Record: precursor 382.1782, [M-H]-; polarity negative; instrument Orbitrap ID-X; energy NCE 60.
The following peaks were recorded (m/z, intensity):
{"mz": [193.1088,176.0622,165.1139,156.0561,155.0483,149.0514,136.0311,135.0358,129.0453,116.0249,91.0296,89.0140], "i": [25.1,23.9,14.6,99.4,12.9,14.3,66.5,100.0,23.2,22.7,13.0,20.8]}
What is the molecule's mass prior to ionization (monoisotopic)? 383.1870
Precursor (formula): C19H21FN7O-
Peak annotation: 193.1088 C9H13N4O-, 176.0622 C9H7FN3-, 156.0561 C9H6N3-, 136.0311 C6H3FN3-, 135.0358 C7H4FN2-, 129.0453 C8H5N2-, 116.0249 C6H2N3-, 89.0140 C5HN2-
State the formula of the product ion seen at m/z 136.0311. C6H3FN3-
The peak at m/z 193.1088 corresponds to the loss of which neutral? C10H8FN3
Elemental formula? C19H22FN7O
Total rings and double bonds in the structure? 12
Predicted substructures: amide; aniline nitrogen; nitrile; pyridine; pyrrolidine; pyrimidine; aryl fluoride
In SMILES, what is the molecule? Cc1nc(C(=O)N(C)C)nc(N2CCC(Nc3ncc(C#N)cc3F)C2)c1C
